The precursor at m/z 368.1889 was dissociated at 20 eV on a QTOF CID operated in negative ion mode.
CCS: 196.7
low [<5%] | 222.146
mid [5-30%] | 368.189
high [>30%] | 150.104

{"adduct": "[M-H]-", "neutral_mass": "369.1965", "candidate_formulas": "C20H24FN5O (-0.8 ppm), C15H24F5N5 (+2.7 ppm), C19H31NO4S (-3.3 ppm), C12H31N7O2S2 (-5.1 ppm); 42 CHNOPSFCl formulas within 10 ppm", "formula": "C20H24FN5O", "fragments": "150.104 C8H12N3-", "rdbe": "11", "groups": "urea, benzene ring, indole, piperidine, imidazole, aryl fluoride", "smiles": "C(=O)(NCCc1cn(C)c2cc(F)ccc12)N1CCCCC1c1ncc[nH]1"}
